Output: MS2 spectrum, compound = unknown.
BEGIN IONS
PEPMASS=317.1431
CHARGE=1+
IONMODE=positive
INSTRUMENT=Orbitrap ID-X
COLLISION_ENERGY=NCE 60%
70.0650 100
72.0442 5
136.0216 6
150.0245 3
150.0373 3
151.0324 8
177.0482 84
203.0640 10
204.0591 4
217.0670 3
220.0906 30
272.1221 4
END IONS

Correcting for [M+H]+, the parent compound comes out at 317.1431 - 1.0073 = 316.1358 Da.
Tolerance 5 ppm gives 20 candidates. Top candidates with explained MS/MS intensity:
C10H19F3N4O4 -0.1 ppm, 91%
C16H20N4OS +0.1 ppm, 100%
C15H22ClFN2O2 +1.4 ppm, 97%
C13H21FN4O2S -3.5 ppm, 94%
Alternative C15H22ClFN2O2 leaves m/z 136.0216 unexplained; C16H20N4OS annotates it as C7H6NS+.
On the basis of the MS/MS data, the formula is C16H20N4OS (+0.1 ppm; 9 rings and double bonds).
Product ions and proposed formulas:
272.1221 C15H18N3S+, loss of formamide (or NH3 + CO) (CH3NO)
220.0906 C11H14N3S+, loss of C5H7NO
204.0591 C10H10N3S+, loss of C6H11NO
203.0640 C11H11N2S+, loss of C5H10N2O
177.0482 C9H9N2S+, loss of C7H12N2O
151.0324 C7H7N2S+, loss of C9H14N2O
136.0216 C7H6NS+, loss of C9H15N3O
72.0442 C3H6NO+, loss of C13H15N3S
70.0650 C4H8N+, loss of C12H13N3OS
Cleaved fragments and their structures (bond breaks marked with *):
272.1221 *CCCC(*)N1CCN(c2nsc3ccccc23)CC1
220.0906 *N1CCN(c2nsc3ccccc23)CC1
203.0640 *CCN(CC*)c1nsc2ccccc12
151.0324 *N(*)c1nsc2ccccc12
Output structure c1ccc2c(N3CCN(C4CCCNC4=O)CC3)nsc2c1, formula C16H20N4OS.
Similar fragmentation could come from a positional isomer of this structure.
